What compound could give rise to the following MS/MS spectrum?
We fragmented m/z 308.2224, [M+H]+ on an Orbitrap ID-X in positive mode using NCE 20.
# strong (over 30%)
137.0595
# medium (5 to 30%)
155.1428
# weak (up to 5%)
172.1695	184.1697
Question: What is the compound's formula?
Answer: C18H29NO3
Question: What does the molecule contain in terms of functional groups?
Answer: amide; phenol; methoxy; benzene ring; long alkyl chain
Question: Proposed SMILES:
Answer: CCCCCCCCCC(=O)NCc1ccc(O)c(OC)c1
Question: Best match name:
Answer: n-vanillyldecanamide
Question: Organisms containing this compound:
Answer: Capsicum annuum
